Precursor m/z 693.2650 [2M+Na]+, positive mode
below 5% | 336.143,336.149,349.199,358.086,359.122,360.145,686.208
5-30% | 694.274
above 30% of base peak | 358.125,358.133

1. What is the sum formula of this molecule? C17H21NO6
2. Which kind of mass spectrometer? Bruker timsTOF Pro 2
3. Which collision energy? 20 eV
4. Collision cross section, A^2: 234.7
